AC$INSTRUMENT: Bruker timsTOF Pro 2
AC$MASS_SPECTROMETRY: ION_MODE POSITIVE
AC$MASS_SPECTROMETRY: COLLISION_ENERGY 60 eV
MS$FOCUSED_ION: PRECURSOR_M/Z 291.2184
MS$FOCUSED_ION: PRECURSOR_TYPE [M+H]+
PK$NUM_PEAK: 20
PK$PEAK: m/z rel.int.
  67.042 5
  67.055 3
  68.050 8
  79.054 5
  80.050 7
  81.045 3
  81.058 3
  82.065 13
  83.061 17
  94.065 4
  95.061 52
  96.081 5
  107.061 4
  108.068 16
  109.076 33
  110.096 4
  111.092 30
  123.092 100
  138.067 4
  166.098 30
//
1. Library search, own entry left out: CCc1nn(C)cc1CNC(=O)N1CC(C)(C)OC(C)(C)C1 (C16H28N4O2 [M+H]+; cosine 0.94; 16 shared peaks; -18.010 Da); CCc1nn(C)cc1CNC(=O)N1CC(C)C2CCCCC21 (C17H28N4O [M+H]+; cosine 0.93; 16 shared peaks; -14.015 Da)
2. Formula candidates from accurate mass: C16H26N4O (+1.6 ppm), C14H31N2O2P (-4.1 ppm), C15H30O5 (+6.2 ppm), C9H23FN10 (+6.9 ppm); 7 CHNOPSFCl formulas within 10 ppm
3. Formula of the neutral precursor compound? C16H26N4O
4. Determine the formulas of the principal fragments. 166.098 C8H12N3O+, 123.092 C7H11N2+, 111.092 C6H11N2+, 109.076 C6H9N2+, 108.068 C6H8N2+, 95.061 C5H7N2+, 83.061 C4H7N2+, 82.065 C5H8N+
5. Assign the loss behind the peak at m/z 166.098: C8H15N
6. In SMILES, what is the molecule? CCc1nn(C)cc1CNC(=O)N1CCCC(C2CC2)C1
